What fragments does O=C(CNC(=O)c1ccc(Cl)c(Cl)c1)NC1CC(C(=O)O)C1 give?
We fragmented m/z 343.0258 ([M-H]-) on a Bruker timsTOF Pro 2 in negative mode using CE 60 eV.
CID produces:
strong (>30%): 99.0199 [C3H3N2O2-] 114.0561 [C5H8NO2-] 183.9730 [C8H4Cl2N-]
medium (5-30%): 71.0149 [C3H3O2-] 144.9615 [C6H3Cl2-]
weak (<5%): 83.0249 [C3H3N2O-] 96.0465 [C5H6NO-] 118.0371 130.0268
